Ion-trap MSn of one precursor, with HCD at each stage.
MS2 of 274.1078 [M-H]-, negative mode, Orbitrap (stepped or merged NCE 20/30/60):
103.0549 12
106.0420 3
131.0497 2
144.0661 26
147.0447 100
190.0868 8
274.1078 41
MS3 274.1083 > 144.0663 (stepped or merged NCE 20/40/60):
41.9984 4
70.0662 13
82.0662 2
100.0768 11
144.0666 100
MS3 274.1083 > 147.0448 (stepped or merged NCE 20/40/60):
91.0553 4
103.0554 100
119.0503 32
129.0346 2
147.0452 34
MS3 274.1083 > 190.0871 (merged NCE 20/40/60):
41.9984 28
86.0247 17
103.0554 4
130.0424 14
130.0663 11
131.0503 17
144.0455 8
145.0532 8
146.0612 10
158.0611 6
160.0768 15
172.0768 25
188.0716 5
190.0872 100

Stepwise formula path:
C15H16NO4- -(C9H6O)-> C6H10NO3-
C15H16NO4- -(C4H4O2)-> C11H12NO2-
Based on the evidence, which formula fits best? C15H17NO4. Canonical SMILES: O=C(O)CC1CN(C(=O)C2Cc3ccccc32)CCO1.
